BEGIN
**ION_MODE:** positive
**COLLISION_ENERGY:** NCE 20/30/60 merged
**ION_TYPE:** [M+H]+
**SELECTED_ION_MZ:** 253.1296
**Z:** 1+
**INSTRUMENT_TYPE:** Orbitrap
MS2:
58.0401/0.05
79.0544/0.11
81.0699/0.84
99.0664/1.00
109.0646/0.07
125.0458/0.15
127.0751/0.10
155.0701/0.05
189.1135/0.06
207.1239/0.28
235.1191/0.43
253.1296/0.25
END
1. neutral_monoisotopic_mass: 252.1222
2. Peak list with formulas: 235.1191 C11H15N4O2+; 207.1239 C10H15N4O+; 125.0458 C4H5N4O+; 99.0664 C3H7N4+; 81.0699 C6H9+
3. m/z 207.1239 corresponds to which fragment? C10H15N4O+
4. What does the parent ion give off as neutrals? H2O (water) to 235.1191; CH2O2 (formic acid (or H2O + CO)) to 207.1239
5. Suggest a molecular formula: C11H16N4O3
6. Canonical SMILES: C1CCC(C(=O)O)CC1C(=O)Nc1n[nH]c(C)n1
